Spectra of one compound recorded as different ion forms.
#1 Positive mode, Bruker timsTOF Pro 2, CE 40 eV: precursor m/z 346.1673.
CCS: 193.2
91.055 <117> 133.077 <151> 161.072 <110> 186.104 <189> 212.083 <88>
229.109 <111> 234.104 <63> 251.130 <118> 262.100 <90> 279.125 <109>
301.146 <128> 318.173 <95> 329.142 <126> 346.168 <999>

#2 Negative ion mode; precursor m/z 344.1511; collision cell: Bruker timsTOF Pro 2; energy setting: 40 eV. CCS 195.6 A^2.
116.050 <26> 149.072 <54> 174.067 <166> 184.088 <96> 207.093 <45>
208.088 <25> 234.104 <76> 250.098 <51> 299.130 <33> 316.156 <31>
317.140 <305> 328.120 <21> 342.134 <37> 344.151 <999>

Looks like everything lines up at 345.1600 from 346.1673 as [M+H]+; 345.1584 from 344.1511 as [M-H]- neutral.
FORMULA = C20H19N5O
FRAGMENTS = from the [M-H]- precursor, 317.140 C19H17N4O-, 299.130 C19H15N4-, 184.088 C11H10N3-, 174.067 C9H8N3O-, 149.072 C8H9N2O-
SMILES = Oc1nc(C2CC2)nc2c1CN(c1ccnc(Cc3ccccc3)n1)C2
